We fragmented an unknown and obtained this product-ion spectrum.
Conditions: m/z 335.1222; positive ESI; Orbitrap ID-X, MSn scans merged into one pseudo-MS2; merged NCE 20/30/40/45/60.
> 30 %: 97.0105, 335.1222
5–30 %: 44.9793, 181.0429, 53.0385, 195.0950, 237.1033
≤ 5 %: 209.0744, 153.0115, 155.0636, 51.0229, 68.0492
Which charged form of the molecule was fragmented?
[M+H]+
Annotated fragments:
181.0429 C8H9N2OS+, 97.0105 C5H5S+, 53.0385 C4H5+
From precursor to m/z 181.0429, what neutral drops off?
C9H11FO
Identify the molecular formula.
C17H19FN2O2S
Rings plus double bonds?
9
Contained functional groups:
amide, tertiary amine, benzene ring, pyrrolidine, thiophene, aryl fluoride
Deduced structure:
O=C(COc1ccc(F)cc1)NC1CCN(Cc2ccsc2)C1
Compound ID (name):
2-(4-fluorophenoxy)-N-{1-[(thiophen-3-yl)methyl]pyrrolidin-3-yl}acetamide
